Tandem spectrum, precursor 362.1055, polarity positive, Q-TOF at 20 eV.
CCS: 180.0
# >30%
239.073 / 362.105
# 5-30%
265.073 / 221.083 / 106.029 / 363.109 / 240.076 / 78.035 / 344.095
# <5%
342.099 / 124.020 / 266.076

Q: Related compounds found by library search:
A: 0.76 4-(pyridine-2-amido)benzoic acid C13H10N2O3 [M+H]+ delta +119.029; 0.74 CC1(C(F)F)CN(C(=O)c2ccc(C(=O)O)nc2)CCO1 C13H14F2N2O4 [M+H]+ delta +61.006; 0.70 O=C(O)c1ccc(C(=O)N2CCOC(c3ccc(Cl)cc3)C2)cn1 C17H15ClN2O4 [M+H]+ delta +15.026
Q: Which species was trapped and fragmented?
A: [M+H]+
Q: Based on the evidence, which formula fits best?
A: C19H12FN5O2
Q: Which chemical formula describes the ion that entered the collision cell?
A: C19H13FN5O2+
Q: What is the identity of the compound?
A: N-{2-[5-(3-fluoropyridin-2-yl)-1,2,4-oxadiazol-3-yl]phenyl}pyridine-2-carboxamide
Q: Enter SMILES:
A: O=C(Nc1ccccc1-c1noc(-c2ncccc2F)n1)c1ccccn1
